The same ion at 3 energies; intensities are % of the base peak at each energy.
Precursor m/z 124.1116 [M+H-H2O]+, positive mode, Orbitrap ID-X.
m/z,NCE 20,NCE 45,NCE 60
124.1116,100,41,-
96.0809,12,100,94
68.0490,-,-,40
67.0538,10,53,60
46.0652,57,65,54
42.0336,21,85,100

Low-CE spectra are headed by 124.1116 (C8H14N+); high-CE spectra are headed by 42.0336 (C2H4N+).
Fragments: 96.0809 C6H10N+; 68.0490 C4H6N+; 67.0538 C5H7+; 42.0336 C2H4N+
Formula: C8H15NO
Np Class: Alkaloids > Ornithine alkaloids
Smiles: CN1C2CCC1CC(O)C2
Name: Tropine
